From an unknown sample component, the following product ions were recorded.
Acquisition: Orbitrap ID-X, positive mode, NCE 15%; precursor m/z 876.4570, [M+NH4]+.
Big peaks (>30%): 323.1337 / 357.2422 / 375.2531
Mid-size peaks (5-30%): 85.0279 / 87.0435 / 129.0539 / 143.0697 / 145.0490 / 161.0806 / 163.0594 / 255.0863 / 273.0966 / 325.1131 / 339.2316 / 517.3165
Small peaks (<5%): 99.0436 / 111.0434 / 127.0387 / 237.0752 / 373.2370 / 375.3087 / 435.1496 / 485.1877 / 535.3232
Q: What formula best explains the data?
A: C42H66O18
Q: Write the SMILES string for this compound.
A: COC1CC(OC2CCC3(C)C(CCC4C3CCC3(C)C(C5=CC(=O)OC5)C(O)CC43O)C2)OC(C)C1OC1OC(COC2OC(CO)C(O)C(O)C2O)C(O)C(O)C1O
